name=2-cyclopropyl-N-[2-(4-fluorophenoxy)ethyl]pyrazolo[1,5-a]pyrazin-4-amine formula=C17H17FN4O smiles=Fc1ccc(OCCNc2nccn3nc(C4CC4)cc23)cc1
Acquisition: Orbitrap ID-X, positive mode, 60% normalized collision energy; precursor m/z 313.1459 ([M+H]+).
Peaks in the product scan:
Abundant:
120.055 [C6H6N3+] 134.071 135.079 146.071 [C8H8N3+] 173.082 [C9H9N4+] 174.090 [C9H10N4+] 201.113 [C11H13N4+]
Less abundant:
107.060
